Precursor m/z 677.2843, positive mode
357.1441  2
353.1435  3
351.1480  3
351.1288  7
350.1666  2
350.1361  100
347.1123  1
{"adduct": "[2M+Na]+", "formula": "C19H21NO4", "instrument": "Bruker timsTOF Pro 2", "collision_energy": "40 eV", "ccs": "245.5"}
